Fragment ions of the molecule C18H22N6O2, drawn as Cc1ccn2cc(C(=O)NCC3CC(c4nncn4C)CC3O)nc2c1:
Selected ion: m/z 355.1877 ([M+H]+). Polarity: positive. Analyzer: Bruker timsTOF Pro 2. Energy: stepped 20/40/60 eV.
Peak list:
strong (>30%): 131.061 [C8H7N2+] 159.056 [C9H7N2O+] 162.103 [C9H12N3+] 337.178 [C18H21N6O+] 355.188 [C18H23N6O2+]
medium (5-30%): 77.039 [C6H5+] 104.050 146.074 147.081
weak (<5%): 84.057 [C3H6N3+] 177.067 319.167 [C18H19N6+]
